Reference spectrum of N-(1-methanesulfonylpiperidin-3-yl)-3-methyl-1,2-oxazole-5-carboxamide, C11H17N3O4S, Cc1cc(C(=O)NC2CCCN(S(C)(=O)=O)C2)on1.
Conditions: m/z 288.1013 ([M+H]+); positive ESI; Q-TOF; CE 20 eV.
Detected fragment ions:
strong (>30%): 162.059 288.102
medium (5-30%): 84.081 108.012 164.056
weak (<5%): 83.073
